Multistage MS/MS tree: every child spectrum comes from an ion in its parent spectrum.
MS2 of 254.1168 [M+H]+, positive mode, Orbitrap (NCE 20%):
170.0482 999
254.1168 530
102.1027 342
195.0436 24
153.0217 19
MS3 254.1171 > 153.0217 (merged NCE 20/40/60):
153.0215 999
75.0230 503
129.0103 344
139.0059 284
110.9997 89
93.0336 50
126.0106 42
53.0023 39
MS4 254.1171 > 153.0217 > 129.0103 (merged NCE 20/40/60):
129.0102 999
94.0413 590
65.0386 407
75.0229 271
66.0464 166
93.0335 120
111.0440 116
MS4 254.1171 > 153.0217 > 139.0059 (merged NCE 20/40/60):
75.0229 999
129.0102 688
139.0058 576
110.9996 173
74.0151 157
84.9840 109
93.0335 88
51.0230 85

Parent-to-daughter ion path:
C11H17ClN5+ -(C4H11N3)-> C7H6ClN2+ -(CH2)-> C6H4ClN2+
1. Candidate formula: C11H16ClN5
2. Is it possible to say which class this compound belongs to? Organic nitrogen compounds > Organonitrogen compounds > Guanidines
3. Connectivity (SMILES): CC(C)N=C(N)N=C(N)Nc1ccc(Cl)cc1
4. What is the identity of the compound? chlorguanide
